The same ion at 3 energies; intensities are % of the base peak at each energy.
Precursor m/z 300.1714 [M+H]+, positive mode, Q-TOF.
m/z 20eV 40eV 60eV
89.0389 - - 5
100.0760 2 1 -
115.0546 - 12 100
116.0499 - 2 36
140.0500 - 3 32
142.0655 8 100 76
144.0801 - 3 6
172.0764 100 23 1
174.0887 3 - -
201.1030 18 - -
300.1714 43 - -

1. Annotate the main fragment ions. 201.1030 C12H13N2O+, 172.0764 C11H10NO+, 142.0655 C10H8N+, 140.0500 C10H6N+, 116.0499 C8H6N+
2. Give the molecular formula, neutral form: C17H21N3O2
3. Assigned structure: COc1nc2ccccc2cc1CNCC1CCCNC1=O
